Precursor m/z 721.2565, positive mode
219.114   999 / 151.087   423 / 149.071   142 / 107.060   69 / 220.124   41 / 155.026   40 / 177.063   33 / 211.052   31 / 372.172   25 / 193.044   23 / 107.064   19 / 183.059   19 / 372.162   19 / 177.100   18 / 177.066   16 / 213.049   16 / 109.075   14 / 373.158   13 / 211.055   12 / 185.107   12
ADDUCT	[2M+H]+
FORMULA	C19H21ClN2O3
GROUPS	amide, benzene ring, aryl chloride
SMILES	CC(=O)Nc1ccc(NC(=O)CCCOc2ccc(Cl)cc2C)cc1
INSTRUMENT	Bruker timsTOF Pro 2
COLLISION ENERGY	60 eV
CCS	257.5
